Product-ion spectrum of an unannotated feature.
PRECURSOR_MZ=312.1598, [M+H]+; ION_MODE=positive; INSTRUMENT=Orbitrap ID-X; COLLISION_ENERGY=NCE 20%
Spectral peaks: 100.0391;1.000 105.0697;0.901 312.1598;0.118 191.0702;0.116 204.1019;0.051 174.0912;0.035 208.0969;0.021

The [M+H]+ assignment implies a neutral mass of 312.1598 - 1.0073 = 311.1525 Da.
Within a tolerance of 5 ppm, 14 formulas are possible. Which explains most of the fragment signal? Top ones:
C19H21NO3 +1.2 ppm, 100%
C16H22FNO4 -2.5 ppm, 100%
C13H22N5O2P +4.5 ppm, 94%
Candidate C19H21NO3 preferred (+1.2 ppm, RDBE 10); candidates such as C16H22FNO4 achieve the same coverage only with more heteroatom kinds.
Fragment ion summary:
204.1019 C12H14NO2+, loss of C7H8O
191.0702 C11H11O3+, loss of C8H11N
174.0912 C11H12NO+, loss of C8H10O2
105.0697 C8H9+, loss of C11H13NO3
100.0391 C4H6NO2+, loss of C15H16O
Best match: 4-methylphenyl 4-oxo-4-[(1-phenylethyl)amino]butanoate (C19H21NO3), SMILES Cc1ccc(OC(=O)CCC(=O)NC(C)c2ccccc2)cc1
